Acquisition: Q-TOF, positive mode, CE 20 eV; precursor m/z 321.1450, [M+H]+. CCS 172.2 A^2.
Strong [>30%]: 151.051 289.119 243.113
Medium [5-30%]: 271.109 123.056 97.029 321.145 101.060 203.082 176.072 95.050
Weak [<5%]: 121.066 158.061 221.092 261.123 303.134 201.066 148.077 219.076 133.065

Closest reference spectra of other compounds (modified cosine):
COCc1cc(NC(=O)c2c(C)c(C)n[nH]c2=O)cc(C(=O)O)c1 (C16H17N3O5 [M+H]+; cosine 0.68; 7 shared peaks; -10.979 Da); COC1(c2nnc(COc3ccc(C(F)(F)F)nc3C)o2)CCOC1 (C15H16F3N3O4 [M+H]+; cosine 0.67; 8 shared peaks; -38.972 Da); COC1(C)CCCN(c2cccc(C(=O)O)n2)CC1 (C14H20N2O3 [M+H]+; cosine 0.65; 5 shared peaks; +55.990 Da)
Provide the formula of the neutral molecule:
C16H20N2O5
Parent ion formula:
C16H21N2O5+
Major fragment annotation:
289.119 C15H17N2O4+, 271.109 C15H15N2O3+, 243.113 C14H15N2O2+, 151.051 C7H7N2O2+, 123.056 C6H7N2O+
Candidate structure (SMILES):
c1(CCO)ccc(OCc2nnc(C3(OC)CCOC3)o2)cc1
